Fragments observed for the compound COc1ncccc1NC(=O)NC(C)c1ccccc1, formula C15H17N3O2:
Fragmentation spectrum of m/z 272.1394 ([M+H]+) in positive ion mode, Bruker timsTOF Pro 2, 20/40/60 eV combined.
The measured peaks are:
151.0511	100.0
110.0478	61.9
136.0272	36.8
272.1402	29.5
125.0716	21.3
105.0703	16.0
82.0527	14.2
92.0370	8.2
